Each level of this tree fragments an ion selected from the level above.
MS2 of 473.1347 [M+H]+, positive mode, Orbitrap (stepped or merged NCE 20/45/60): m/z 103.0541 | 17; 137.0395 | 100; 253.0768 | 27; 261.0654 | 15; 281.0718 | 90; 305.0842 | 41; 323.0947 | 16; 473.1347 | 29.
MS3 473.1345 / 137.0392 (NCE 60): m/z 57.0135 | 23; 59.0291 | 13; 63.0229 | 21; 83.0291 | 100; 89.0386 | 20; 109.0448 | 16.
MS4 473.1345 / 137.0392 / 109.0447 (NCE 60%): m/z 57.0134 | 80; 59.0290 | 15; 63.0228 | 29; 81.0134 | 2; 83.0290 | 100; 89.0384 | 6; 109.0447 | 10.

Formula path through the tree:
C22H17F4N6O2+, minus C14H11F3N6O gives C8H6FO+, minus CO gives C7H6F+
{"formula": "C22H16F4N6O2", "smiles": "O=C(c1cc(Cc2n[nH]c(=O)c3ccccc23)ccc1F)N1CCn2nc(C(F)(F)F)nc2C1", "name": "Fluzoparib"}
